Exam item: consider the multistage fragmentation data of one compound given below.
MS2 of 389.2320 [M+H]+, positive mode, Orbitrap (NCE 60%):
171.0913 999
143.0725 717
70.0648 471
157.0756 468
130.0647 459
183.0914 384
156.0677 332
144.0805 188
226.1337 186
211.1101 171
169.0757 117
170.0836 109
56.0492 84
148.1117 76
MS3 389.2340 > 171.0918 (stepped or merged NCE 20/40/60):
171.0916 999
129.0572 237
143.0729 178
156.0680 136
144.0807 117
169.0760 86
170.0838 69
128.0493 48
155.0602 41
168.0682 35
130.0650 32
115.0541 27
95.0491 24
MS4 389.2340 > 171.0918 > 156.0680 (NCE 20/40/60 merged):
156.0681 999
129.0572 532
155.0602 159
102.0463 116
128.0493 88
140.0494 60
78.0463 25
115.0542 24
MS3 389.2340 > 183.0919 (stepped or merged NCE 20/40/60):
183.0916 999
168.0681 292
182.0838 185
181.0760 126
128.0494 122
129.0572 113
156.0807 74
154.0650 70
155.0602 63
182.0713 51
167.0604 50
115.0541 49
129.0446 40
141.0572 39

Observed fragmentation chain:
C24H29N4O+ -(C13H18N2O)-> C11H11N2+ -(CH3)-> C10H8N2+
C24H29N4O+ -(C12H18N2O)-> C12H11N2+
Formula: C24H28N4O
Smiles: Cc1cc(C)c(NC(=O)CN2CCN(c3ccnc4ccccc34)CC2)c(C)c1
